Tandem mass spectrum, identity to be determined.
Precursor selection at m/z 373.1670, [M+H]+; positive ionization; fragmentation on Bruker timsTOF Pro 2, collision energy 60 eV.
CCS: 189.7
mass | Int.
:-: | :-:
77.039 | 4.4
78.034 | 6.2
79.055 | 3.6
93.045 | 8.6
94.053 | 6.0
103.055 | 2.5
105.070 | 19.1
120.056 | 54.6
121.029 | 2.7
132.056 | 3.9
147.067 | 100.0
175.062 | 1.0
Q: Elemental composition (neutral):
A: C22H20N4O2
Q: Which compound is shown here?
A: 2-[(3-methylphenyl)methoxy]-N-({[1,2,4]triazolo[4,3-a]pyridin-3-yl}methyl)benzamide
Q: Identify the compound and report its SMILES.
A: Cc1cccc(COc2ccccc2C(=O)NCc2nnc3ccccn23)c1
